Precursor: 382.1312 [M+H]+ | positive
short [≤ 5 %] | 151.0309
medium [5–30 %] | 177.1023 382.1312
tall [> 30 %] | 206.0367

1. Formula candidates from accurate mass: C21H20ClN3O2 (-1.3 ppm), C16H17F2N5O4 (-2.5 ppm), C18H20FNO7 (+4.0 ppm); 54 CHNOPSFCl formulas within 5 ppm
2. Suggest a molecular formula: C21H20ClN3O2
3. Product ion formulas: 206.0367 C11H9ClNO+, 177.1023 C10H13N2O+
4. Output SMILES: CC(Nc1ccc2c(c1)CCCC(=O)N2)c1ncc(-c2ccc(Cl)cc2)o1
5. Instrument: Orbitrap ID-X
6. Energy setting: 20% (normalized)
